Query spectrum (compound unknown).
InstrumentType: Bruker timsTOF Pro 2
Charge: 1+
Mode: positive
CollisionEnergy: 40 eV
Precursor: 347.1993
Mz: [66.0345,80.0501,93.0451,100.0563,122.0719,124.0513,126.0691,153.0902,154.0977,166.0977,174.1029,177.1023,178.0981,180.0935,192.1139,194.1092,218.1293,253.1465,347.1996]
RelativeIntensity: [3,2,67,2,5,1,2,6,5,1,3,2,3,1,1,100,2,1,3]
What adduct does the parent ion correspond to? [M+H]+. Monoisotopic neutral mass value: 346.1917. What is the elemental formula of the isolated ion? C17H24FN6O+. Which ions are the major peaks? 194.1092 C10H13FN3+; 178.0981 C9H12N3O+; 174.1029 C10H12N3+; 154.0977 C7H12N3O+; 93.0451 C5H5N2+. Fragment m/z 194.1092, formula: C10H13FN3+. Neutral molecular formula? C17H23FN6O. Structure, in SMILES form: CCn1ccnc(N(C)CC2CC(F)CN2Cc2cncnc2)c1=O.
